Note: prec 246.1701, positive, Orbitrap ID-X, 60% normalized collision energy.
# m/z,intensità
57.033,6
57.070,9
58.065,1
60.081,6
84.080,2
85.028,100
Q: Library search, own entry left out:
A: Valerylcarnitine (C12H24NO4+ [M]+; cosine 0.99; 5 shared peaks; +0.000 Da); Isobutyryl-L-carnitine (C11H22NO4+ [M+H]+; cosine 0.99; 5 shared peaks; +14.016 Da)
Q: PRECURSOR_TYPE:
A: [M]+
Q: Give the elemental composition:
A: C12H24NO4+
Q: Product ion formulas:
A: 85.028 C4H5O2+; 57.070 C4H9+; 57.033 C3H5O+
Q: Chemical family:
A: Organic nitrogen compounds > Organonitrogen compounds > Quaternary ammonium salts
Q: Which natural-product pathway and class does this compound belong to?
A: Fatty acids; Fatty esters
Q: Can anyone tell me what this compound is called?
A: isovaleryl-l-carnitine
Q: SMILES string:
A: CC(C)CC(=O)OC(CC(=O)O)C[N+](C)(C)C
